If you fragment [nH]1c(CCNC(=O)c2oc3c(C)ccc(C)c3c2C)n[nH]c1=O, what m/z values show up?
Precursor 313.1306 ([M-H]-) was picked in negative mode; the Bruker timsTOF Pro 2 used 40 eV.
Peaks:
big peaks: m/z 153.0418, 159.0818
mid-size peaks: m/z 98.0361, 110.0360, 157.0658
small peaks: m/z 82.0302, 131.0859, 144.0581
Ion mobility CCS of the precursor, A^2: 177.9
